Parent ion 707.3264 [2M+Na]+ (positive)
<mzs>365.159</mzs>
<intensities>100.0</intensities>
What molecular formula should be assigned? C18H22N4O3. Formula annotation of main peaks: 365.159 C18H22N4NaO3+. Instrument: Bruker timsTOF Pro 2. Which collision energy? 20 eV. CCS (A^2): 273.6.
